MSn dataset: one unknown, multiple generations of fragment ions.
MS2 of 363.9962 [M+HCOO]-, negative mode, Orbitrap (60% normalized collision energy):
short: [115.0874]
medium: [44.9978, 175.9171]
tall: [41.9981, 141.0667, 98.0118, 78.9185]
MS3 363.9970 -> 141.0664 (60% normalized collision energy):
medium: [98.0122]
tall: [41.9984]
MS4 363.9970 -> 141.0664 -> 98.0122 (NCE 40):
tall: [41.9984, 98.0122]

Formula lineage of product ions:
C11H15BrN3O4S- -(C5H6BrNO2S)-> C6H9N2O2- -(C3H7)-> C3H2N2O2-
Formula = C10H14BrN3O2S
Smiles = CC(C)C(NC(=O)Nc1cscc1Br)C(N)=O
